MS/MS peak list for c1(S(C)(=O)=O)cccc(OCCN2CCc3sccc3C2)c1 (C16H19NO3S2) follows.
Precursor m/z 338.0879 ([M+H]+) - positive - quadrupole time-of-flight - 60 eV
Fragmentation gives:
+++ [>30%]: 120.0577 / 91.0549 / 119.0496 | ++ [5-30%]: 108.0576 / 148.0762 / 79.0551 / 77.0389 / 107.0498
CCS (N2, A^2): 174.5
